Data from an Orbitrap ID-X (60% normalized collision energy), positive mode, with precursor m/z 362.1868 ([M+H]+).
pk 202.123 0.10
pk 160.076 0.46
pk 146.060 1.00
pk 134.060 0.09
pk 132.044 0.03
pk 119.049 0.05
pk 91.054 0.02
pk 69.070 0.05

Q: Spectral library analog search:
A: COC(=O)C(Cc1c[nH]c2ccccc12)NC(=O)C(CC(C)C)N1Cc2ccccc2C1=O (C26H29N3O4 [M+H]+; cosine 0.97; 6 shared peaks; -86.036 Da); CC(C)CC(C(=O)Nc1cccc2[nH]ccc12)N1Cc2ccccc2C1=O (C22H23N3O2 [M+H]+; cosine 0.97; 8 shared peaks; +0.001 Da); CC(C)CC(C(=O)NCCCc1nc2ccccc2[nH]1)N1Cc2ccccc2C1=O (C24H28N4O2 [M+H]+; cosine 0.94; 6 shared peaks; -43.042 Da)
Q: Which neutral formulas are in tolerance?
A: C22H23N3O2 (+1.4 ppm), C19H27ClF3N (+3.1 ppm), C12H30ClFN5O2P (-4.0 ppm); 30 CHNOPSFCl formulas within 5 ppm
Q: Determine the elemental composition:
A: C22H23N3O2
Q: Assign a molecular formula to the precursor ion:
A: C22H24N3O2+
Q: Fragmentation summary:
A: 202.123 C13H16NO+; 160.076 C10H10NO+; 146.060 C9H8NO+
Q: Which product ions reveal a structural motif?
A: 91.054 = benzyl/tropylium
Q: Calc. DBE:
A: 13
Q: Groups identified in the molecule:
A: amide, lactam, benzene ring, indole
Q: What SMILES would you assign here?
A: CC(C)CC(C(=O)Nc1ccc2[nH]ccc2c1)N1Cc2ccccc2C1=O
